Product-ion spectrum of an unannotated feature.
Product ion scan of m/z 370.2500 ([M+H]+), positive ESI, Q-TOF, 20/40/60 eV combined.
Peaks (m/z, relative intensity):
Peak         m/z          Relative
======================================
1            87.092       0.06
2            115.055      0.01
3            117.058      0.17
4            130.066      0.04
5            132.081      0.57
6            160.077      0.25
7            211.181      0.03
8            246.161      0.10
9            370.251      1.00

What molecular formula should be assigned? C22H31N3O2. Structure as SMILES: C1(CCC(=O)N2CCN(C(=O)C3CCCc4cccnc43)CC2)CCCC1.
